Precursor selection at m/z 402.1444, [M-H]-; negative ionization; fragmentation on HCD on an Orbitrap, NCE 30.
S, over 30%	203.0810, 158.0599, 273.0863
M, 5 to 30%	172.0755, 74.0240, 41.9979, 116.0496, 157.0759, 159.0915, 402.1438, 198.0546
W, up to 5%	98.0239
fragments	273.0863 C14H13N2O4-; 203.0810 C11H11N2O2-; 158.0599 C10H8NO-
diagnostic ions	74.0240 = glycinate; 41.9979 = cyanate
formula	C23H21N3O4
class	Organic acids and derivatives > Carboxylic acids and derivatives
groups	carboxylic acid; amide; benzene ring; pyridine; indole
smiles	Cc1cc(=O)n(CC(=O)NC(Cc2c[nH]c3ccccc23)C(=O)O)c2ccccc12
